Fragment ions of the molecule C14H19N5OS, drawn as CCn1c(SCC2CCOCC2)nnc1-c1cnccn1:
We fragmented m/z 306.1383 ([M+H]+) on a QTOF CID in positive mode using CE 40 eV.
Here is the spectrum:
peaks <- data.frame(mz_array = c(69.0705, 79.0543, 81.0702, 99.0812, 106.0403, 121.0522, 163.0080, 180.0347, 208.0655),
  intensity_array = c(14, 9, 19, 47, 4, 3, 4, 100, 31),
  assignment = c("C5H9+", "C6H7+", "C6H9+", "C6H11O+", NA, NA, "C6H3N4S+", "C6H6N5S+", "C8H10N5S+"))
CCS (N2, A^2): 169.1
